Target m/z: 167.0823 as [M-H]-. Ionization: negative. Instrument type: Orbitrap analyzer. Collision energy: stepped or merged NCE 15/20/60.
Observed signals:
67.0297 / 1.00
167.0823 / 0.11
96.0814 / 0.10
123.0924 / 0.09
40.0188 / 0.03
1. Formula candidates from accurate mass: C8H12N2O2 (-1.8 ppm)
2. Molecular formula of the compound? C8H12N2O2
3. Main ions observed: 123.0924 C7H11N2-; 67.0297 C3H3N2-
4. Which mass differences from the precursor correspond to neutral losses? CO2 (carbon dioxide) to 123.0924
5. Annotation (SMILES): CCC(C)n1nccc1C(=O)O
